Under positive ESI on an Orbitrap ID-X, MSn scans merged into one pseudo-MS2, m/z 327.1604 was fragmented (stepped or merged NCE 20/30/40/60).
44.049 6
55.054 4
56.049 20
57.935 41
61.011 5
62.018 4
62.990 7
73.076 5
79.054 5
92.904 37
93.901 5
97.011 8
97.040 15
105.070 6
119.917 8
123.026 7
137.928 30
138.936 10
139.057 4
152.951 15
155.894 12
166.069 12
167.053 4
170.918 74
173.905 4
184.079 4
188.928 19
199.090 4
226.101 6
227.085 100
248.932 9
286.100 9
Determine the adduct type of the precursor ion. [M+H]+
Which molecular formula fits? C13H22N6O2S
So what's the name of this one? N-(3-Azidopropyl)biotinamide
Structure, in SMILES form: C(CCC(=O)NCCCN=[N+]=[N-])CC1SCC2NC(=O)NC21
